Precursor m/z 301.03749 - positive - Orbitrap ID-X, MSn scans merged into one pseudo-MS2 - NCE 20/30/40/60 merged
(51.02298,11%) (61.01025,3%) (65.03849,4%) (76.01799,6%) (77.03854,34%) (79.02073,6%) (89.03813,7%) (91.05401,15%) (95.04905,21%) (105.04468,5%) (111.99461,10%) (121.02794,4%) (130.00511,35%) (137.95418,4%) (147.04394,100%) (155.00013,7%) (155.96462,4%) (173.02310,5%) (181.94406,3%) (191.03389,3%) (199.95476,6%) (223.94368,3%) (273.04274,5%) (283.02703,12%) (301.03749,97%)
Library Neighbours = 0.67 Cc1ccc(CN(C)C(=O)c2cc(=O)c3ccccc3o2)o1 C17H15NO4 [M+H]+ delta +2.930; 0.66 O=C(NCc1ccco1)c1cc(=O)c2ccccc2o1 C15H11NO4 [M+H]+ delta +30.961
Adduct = [M+H]+
Neutral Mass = 300.0302
Candidate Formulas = C15H9ClN2O3 (+0.1 ppm), C8H8F4N4O2S (-0.7 ppm), C12H13Cl2F3O (+2.2 ppm), C8H15Cl2N4O2P (-2.5 ppm); 33 CHNOPSFCl formulas within 5 ppm
Formula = C15H9ClN2O3
Fragments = 283.02703 C15H8ClN2O2+, 147.04394 C9H7O2+, 77.03854 C6H5+
Diagnostic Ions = 77.03854 = phenyl
Smiles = C(=O)(Nc1ccc(Cl)cn1)c1cc(=O)c2ccccc2o1
